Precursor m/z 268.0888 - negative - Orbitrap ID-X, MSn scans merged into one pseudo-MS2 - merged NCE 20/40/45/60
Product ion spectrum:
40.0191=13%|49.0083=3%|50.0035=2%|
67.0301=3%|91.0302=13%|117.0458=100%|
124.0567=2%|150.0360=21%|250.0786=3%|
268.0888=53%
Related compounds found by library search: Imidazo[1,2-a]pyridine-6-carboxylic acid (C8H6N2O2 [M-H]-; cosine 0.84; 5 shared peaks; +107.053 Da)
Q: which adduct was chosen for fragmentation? [M-H]-
Possible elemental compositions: C7H16FN5O3S (+1.1 ppm), C15H12FN3O (-1.4 ppm), C7H14ClF2N7 (-2.4 ppm), C11H21Cl2NO2 (+4.2 ppm); 11 CHNOPSFCl formulas within 5 ppm
What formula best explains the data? C15H12FN3O
What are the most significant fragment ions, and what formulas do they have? 250.0786 C15H9FN3-, 150.0360 C8H5FNO-, 117.0458 C7H5N2-
Please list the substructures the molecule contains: amide; benzene ring; pyridine; imidazole; aryl fluoride
Exam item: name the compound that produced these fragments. N-(4-fluoro-2-methylphenyl)imidazo[1,2-a]pyridine-6-carboxamide
Structure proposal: c1cc(NC(=O)c2ccc3nccn3c2)c(C)cc1F
